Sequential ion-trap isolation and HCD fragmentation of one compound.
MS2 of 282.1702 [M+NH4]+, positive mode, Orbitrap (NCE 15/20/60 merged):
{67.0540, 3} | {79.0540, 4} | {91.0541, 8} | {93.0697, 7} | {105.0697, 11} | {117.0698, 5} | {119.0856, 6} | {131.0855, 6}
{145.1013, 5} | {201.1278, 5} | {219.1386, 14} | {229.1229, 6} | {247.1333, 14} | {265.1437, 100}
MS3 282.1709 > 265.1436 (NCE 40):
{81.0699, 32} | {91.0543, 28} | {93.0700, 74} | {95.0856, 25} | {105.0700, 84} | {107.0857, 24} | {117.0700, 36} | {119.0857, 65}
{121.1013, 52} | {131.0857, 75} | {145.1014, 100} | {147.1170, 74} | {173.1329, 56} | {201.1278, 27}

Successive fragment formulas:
C15H24NO4+ -(H3N)-> C15H21O4+
- Formula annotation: C15H20O4
- Compound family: Lipids and lipid-like molecules > Prenol lipids > Terpene lactones
- What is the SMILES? C=C1C(=O)OCC1CC=C(C)CC1CC(C)C(=O)O1
- Name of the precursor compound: (4R)-3-methylidene-4-[(E)-3-methyl-4-(4-methyl-5-oxooxolan-2-yl)but-2-enyl]oxolan-2-one
